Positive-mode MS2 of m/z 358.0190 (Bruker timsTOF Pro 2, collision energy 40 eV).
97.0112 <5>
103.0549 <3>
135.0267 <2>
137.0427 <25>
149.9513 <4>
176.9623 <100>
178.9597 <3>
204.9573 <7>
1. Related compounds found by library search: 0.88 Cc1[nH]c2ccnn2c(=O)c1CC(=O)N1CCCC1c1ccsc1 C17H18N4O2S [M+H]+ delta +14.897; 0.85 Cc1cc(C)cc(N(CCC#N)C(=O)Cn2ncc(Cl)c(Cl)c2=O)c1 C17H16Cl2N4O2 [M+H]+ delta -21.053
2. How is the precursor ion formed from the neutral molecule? [M+H]+
3. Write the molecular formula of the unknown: C14H13Cl2N3O2S
4. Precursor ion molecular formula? C14H14Cl2N3O2S+
5. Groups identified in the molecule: amide, pyrrolidine, thiophene, aryl chloride
6. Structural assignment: O=C(Cn1ncc(Cl)c(Cl)c1=O)N1CCCC1c1cccs1
7. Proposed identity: 4,5-dichloro-2-{2-oxo-2-[2-(thiophen-2-yl)pyrrolidin-1-yl]ethyl}-2,3-dihydropyridazin-3-one
